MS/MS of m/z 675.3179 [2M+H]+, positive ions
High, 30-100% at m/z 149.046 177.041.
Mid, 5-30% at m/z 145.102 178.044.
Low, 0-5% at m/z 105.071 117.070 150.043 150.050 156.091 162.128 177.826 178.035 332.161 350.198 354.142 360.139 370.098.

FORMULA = C18H19N5O2
SMILES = c1ccc(C2N(C(=O)Cn3ncn4nccc4c3=O)CC2(C)C)cc1
INSTRUMENT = Bruker timsTOF Pro 2
COLLISION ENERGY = 60 eV
CCS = 245.4
